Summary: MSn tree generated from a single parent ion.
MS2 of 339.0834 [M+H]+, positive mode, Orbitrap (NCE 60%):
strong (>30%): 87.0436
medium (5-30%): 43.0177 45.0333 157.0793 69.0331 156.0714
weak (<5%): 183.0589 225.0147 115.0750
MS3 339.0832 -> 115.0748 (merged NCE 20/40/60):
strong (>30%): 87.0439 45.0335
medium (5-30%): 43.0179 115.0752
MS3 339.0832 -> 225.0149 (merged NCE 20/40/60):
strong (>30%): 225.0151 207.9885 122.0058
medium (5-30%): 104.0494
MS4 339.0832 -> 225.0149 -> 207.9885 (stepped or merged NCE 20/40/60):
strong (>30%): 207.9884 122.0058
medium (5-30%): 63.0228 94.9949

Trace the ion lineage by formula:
C15H19N2O3S2+ -(C9H8N2OS2)-> C6H11O2+
C15H19N2O3S2+ -(C6H10O2)-> C9H9N2OS2+ -(H3N)-> C9H6NOS2+
Formula	C15H18N2O3S2
Smiles	C1CCc2sc3nc(SCCCC(=O)OCC)[nH]c(=O)c3c21
